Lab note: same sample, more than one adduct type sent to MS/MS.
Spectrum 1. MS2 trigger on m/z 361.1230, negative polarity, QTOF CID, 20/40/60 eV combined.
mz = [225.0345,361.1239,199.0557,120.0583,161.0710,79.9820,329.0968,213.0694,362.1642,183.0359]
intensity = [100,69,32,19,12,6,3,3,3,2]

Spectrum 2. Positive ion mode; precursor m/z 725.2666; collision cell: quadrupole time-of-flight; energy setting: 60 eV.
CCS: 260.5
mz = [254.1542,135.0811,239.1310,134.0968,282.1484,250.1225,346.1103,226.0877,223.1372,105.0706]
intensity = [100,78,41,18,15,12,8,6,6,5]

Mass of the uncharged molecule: 362.1303 from 361.1230 as [M-H]-; 362.1297 from 725.2666 as [2M+H]+.
Q: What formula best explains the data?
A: C18H22N2O4S
Q: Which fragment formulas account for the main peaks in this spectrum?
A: from the [M-H]- precursor, 329.0968 C17H17N2O3S-; 120.0583 C8H8O-; 79.9820 H2NO2S-
Q: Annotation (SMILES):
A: COc1ccc(C)cc1CC(=O)Nc1cc(S(N)(=O)=O)cc(C)c1C
